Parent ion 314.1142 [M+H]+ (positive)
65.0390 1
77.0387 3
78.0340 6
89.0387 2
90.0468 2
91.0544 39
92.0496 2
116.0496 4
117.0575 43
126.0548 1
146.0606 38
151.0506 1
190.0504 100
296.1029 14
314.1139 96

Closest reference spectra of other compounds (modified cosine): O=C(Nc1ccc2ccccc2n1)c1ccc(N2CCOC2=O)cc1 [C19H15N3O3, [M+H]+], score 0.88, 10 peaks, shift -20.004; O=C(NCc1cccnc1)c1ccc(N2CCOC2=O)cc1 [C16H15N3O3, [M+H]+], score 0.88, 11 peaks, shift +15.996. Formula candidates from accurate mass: C16H15N3O4 (+2.1 ppm), C10H17F2N3O6 (-5.2 ppm), C8H20ClN7O2S (-5.9 ppm); 45 CHNOPSFCl formulas within 10 ppm. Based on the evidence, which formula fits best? C16H15N3O4. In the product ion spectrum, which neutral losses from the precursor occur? H2O (water) to 296.1029. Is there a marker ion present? 77.0387 = phenyl. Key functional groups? amide; methoxy; carbamate; benzene ring; pyridine. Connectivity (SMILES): COc1cccnc1NC(=O)c1ccc(N2CCOC2=O)cc1. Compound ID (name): N-(3-methoxypyridin-2-yl)-4-(2-oxo-1,3-oxazolidin-3-yl)benzamide. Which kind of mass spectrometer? Bruker timsTOF Pro 2. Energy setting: stepped 20/40/60 eV. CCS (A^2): 175.3.
